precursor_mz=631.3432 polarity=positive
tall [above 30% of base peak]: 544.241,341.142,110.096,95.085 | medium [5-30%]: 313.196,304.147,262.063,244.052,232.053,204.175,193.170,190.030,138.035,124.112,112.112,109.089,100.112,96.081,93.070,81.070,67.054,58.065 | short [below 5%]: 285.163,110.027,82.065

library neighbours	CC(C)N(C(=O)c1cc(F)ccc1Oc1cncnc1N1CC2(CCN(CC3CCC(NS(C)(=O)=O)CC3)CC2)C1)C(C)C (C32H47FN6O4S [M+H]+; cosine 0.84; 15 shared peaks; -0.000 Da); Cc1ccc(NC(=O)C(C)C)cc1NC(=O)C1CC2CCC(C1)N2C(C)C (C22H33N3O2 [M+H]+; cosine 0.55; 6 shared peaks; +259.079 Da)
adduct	[M+H]+
candidate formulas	C32H47FN6O4S (-0.7 ppm), C33H48FN4O5P (+2.0 ppm), C37H44F2N4O3 (-3.5 ppm); 231 CHNOPSFCl formulas within 5 ppm
formula	C32H47FN6O4S
smiles	c1(Oc2ccc(F)cc2C(=O)N(CC)C(C)C)cncnc1N1CC2(CCN(CC3CCC(NS(=O)(=O)CC)CC3)CC2)C1
instrument	Orbitrap ID-X
collision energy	45% (normalized)
